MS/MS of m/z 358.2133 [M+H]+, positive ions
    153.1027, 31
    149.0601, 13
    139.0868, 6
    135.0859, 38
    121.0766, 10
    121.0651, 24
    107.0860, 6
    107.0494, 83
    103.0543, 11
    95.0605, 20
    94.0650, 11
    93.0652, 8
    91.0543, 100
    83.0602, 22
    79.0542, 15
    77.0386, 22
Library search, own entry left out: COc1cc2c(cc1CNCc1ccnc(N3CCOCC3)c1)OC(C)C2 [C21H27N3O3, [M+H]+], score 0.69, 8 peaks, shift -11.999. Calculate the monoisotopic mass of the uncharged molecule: 357.2052. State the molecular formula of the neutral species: C20H27N3O3. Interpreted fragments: 153.1027 C8H13N2O+; 121.0651 C8H9O+; 107.0494 C7H7O+; 91.0543 C7H7+; 77.0386 C6H5+. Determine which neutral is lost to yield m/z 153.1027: C12H15NO2. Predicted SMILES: CCOc1ccccc1CCC(=O)N1CC(CO)C(c2cnn(C)c2)C1. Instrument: Bruker timsTOF Pro 2. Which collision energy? 60 eV. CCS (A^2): 191.9.
